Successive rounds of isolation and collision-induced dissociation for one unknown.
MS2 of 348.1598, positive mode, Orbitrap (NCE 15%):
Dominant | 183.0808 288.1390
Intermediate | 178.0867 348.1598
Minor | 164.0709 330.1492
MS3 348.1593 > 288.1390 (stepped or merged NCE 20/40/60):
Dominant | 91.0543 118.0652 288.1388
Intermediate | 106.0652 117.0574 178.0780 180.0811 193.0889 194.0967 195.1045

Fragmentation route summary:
C22H22NO3+ -(C2H4O2)-> C20H18NO+
1. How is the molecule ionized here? [M+H]+
2. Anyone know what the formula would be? C22H21NO3
3. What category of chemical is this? Phenylmethylamines
4. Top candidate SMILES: O=C(O)CCc1ccc(NCc2cccc(Oc3ccccc3)c2)cc1
